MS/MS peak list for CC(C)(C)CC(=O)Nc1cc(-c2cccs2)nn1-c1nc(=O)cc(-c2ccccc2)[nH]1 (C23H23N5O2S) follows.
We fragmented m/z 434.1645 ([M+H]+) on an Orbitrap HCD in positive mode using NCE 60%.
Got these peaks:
BIG PEAKS:
166.043 [C7H8N3S+],171.055 [C10H7N2O+],336.092 [C17H14N5OS+]
MID-SIZE PEAKS:
57.070 [C4H9+],103.054,188.082,190.043 [C9H8N3S+]
SMALL PEAKS:
69.008,71.085 [C5H11+],105.033,149.016 [C7H5N2S+],185.071
